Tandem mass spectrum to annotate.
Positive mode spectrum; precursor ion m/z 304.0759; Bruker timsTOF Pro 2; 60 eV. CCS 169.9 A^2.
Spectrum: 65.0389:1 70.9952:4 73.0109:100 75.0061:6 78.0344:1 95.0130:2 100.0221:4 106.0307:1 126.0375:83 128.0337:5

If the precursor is [M+H]+, then M = 304.0759 - 1.0073 = 303.0686 Da.
Note: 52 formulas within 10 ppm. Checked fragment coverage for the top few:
C11H14FN3O4S -0.9 ppm, 100%
C12H18NO4PS -2.6 ppm, 100%
C14H13N3O3S +2.8 ppm, 100%
Candidate C14H13N3O3S preferred (+2.8 ppm, RDBE 10); candidates such as C11H14FN3O4S achieve the same coverage only with more heteroatom kinds.
Peak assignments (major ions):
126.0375 C6H8NS+, loss of C8H6N2O3
100.0221 C4H6NS+, loss of C10H8N2O3
Product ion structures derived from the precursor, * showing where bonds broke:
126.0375 *C(C)c1ncc(C)s1
100.0221 *c1ncc(C)s1
The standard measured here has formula C14H13N3O3S and structure Cc1cnc(C(C)NC(=O)c2cc(-c3ccco3)on2)s1.
